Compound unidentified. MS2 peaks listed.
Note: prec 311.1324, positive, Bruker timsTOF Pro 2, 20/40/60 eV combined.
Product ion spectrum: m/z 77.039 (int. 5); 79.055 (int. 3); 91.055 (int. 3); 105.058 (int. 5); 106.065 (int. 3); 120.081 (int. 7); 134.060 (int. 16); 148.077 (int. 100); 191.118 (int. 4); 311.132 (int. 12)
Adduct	[M+H]+
Formula	C14H16F2N4O2
Smiles	CC(NC(=O)c1ccc(N(C)C)cc1)c1noc(C(F)F)n1
